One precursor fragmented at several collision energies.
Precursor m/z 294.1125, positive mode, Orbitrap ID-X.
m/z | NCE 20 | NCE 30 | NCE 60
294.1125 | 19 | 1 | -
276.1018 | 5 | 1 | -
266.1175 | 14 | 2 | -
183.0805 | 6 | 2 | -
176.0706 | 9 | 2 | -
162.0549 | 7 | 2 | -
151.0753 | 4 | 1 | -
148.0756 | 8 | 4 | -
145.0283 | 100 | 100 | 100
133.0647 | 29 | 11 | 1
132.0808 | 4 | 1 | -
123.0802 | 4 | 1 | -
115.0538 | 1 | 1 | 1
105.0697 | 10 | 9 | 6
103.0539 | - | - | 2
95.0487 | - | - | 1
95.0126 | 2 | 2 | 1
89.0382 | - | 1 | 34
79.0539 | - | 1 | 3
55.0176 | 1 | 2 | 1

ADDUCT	[M+H-H2O]+
FORMULA	C18H17NO4
SMILES	c1cccc2cc(C(=O)NCC(O)(c3ccco3)C3CC3)oc12
